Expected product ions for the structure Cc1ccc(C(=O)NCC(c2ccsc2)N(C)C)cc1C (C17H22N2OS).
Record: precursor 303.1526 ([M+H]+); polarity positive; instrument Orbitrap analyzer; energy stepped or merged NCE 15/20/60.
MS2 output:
79.054 25
105.069 160
123.080 83
133.065 999
258.095 805
303.152 198
